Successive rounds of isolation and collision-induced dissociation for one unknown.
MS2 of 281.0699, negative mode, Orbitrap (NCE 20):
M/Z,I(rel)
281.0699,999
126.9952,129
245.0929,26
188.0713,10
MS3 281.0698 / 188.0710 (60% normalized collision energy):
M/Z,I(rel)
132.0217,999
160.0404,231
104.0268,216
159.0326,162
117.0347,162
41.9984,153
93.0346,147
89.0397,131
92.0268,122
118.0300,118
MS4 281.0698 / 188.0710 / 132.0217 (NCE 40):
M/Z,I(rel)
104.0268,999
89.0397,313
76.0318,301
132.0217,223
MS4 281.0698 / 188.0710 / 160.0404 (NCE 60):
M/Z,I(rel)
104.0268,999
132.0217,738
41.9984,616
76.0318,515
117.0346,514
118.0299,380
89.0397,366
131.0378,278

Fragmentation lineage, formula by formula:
C13H14ClN2O3-, minus C2H4ClNO gives C11H10NO2-, minus C3H6N gives C8H4O2-
C13H14ClN2O3-, minus C2H4ClNO gives C11H10NO2-, minus C2H4 gives C9H6NO2-
- The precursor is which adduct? [M-H]-
- So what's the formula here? C13H15ClN2O3
- Structure, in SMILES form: CNC(=O)C1CCCN1C(=O)c1ccc(O)c(Cl)c1
